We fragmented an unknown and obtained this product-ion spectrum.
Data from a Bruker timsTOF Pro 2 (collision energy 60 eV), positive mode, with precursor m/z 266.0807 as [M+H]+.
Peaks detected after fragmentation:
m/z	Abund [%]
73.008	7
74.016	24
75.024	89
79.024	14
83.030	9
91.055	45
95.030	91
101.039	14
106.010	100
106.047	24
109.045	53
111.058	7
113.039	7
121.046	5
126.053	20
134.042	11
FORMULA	C11H11F4NO2
SMILES	CC(Oc1ccccc1F)C(=O)NCC(F)(F)F
